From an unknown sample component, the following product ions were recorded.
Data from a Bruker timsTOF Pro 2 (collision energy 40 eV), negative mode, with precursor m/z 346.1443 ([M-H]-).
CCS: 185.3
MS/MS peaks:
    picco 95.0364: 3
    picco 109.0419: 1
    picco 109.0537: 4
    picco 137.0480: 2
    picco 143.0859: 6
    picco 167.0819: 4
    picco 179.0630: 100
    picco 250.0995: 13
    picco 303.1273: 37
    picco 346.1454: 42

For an [M-H]- ion, the uncharged species has mass 346.1443 + 1.0073 = 347.1516 Da.
The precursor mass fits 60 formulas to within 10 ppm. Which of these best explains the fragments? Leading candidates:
C12H19F2N7O3 -0.5 ppm, 100%
C17H22ClN5O +0.8 ppm, 100%
C16H22N5O2P +1.3 ppm, 100%
C15H18FN7O2 +2.8 ppm, 100%
C18H17N7O +6.1 ppm, 100%
Equal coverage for C17H22ClN5O and C18H17N7O in the MS/MS; the formula we report is C17H22ClN5O (+0.8 ppm, RDBE 9).
Fragment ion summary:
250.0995 C14H17ClNO-, loss of C3H4N4
179.0630 C11H12Cl-, loss of C6H9N5O
167.0819 C6H9N5O-, loss of C11H12Cl
143.0859 C11H11-, loss of C6H10ClN5O
Top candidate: N-{[1-(3-chlorophenyl)cyclopentyl]methyl}-4-(1H-1,2,3,4-tetrazol-5-yl)butanamide, C17H22ClN5O, SMILES O=C(CCCc1nnn[nH]1)NCC1(c2cccc(Cl)c2)CCCC1
